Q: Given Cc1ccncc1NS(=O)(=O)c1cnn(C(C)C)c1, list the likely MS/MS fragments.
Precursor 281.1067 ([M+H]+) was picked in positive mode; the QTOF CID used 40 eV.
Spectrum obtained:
108.069	999
80.050	134
107.061	130
81.057	58
79.042	34
171.022	27
